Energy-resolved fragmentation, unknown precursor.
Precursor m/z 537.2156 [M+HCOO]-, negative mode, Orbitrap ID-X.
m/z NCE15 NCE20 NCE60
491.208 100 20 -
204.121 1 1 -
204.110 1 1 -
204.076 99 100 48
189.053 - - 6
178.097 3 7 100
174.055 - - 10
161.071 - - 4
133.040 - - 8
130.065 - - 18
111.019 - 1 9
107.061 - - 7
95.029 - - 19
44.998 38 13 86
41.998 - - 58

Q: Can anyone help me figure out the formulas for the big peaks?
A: 178.097 C9H12N3O-, 130.065 C9H8N-, 95.029 C6H4F-, 41.998 CNO-
Q: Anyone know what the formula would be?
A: C27H29FN4O4
Q: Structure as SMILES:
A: c1(C2c3cc(OC)c(OC)cc3CCN2C(=O)NC(C)C(=O)NCc2ccccn2)ccc(F)cc1
